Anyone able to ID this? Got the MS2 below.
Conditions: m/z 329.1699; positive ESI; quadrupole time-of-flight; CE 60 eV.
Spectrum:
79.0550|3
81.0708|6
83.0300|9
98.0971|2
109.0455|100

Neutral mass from [M+H]+: 329.1699 - 1.0073 = 328.1626 Da.
Mass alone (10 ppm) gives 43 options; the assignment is C16H25FN2O2S, error +1.7 ppm, RDBE 5.
How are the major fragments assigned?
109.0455 C7H6F+, loss of C9H20N2O2S; fluorobenzyl
81.0708 C6H9+, loss of C10H17FN2O2S
Parts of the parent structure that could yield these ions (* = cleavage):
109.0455 *Cc1ccccc1F
81.0708 *CC1CCCC1*
Assigned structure CC(Cc1ccccc1F)NCC1CCCC1NS(C)(=O)=O; molecular formula C16H25FN2O2S.
